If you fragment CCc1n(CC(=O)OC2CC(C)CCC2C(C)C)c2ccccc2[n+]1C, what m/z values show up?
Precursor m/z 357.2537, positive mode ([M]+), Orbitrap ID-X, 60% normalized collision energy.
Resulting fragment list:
HIGH, above 30% of base peak: 219.1132. MID, 5-30%: 204.0897	173.1075	160.0995	145.0760. LOW, below 5%: 191.0818	174.1154	159.0917	146.0839.
